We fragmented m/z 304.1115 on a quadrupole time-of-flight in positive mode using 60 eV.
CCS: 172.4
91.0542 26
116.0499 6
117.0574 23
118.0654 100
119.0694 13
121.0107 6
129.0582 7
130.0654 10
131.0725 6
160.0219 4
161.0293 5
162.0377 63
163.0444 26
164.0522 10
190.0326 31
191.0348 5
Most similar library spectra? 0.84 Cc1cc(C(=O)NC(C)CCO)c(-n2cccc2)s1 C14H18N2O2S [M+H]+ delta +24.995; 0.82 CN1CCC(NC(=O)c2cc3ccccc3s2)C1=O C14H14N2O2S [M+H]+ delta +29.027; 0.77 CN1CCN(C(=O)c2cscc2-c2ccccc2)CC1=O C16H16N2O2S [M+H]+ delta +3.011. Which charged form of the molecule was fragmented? [M+H]+. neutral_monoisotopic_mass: 303.1041. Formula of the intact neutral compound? C15H17N3O2S. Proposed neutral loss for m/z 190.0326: C5H10N2O. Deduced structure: Cc1ccnc2sc(C(=O)NCC3CCC(=O)N3)c(C)c12.
